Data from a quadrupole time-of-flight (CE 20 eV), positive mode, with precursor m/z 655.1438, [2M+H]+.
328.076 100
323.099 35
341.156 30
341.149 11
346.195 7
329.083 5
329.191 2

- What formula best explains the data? C13H14FN3O4S
- Calculated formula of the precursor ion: C26H29F2N6O8S2+
- Identify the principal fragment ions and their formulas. 328.076 C13H15FN3O4S+
